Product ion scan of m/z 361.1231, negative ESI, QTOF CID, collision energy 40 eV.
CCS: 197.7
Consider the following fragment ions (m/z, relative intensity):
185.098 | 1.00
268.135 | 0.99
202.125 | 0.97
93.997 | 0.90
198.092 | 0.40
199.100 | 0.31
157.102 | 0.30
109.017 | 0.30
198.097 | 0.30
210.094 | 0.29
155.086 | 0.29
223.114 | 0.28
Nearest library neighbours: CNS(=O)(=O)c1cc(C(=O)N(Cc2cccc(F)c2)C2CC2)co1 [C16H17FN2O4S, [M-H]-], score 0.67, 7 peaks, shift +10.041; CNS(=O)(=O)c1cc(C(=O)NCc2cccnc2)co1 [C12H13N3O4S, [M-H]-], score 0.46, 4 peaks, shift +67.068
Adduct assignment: [M-H]-
What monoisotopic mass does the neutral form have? 362.1300
Formulas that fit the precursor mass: C26H18O2 (-0.8 ppm), C18H22N2O4S (+1.0 ppm), C13H29Cl2N2O3P (+3.0 ppm), C14H26Cl2F2N2O2 (-9.8 ppm); 102 CHNOPSFCl formulas within 10 ppm
What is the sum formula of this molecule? C18H22N2O4S
Major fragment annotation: 268.135 C17H18NO2-, 202.125 C13H16NO-, 185.098 C13H13O-
Detected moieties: amide, sulfonamide, benzene ring, furan
Give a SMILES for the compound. o1cc(C(=O)N(Cc2ccc(CC)cc2)C2CC2)cc1S(=O)(=O)NC
What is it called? N-cyclopropyl-N-[(4-ethylphenyl)methyl]-5-(methylsulfamoyl)furan-3-carboxamide
